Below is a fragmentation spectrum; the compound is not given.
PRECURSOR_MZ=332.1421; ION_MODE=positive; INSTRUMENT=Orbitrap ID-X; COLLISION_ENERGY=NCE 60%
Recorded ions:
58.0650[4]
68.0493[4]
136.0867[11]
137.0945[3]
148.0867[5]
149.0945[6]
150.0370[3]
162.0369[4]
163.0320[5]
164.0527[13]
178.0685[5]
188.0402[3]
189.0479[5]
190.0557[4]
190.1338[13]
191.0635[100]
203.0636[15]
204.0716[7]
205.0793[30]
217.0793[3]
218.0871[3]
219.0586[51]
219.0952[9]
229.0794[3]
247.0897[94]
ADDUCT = [M+H]+
PRECURSOR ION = C17H22N3O2S+
FRAGMENTS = 247.0897 C13H15N2OS+; 219.0952 C12H15N2S+; 219.0586 C11H11N2OS+; 205.0793 C11H13N2S+; 204.0716 C11H12N2S+; 203.0636 C11H11N2S+; 191.0635 C10H11N2S+; 164.0527 C9H10NS+
FORMULA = C17H21N3O2S
SMILES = CCc1cccc2sc(N3CCOC(C(=O)NC4CC4)C3)nc12
